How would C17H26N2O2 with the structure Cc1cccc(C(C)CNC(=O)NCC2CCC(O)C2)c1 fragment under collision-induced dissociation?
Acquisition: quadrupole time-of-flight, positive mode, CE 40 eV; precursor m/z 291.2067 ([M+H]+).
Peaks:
105.070 | 100% C8H9+
81.070 | 56% C6H9+
133.102 | 14% C10H13+
79.055 | 13% C6H7+
98.097 | 13% C6H12N+
116.108 | 6% C6H14NO+
77.039 | 3% C6H5+
CCS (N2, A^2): 169.0
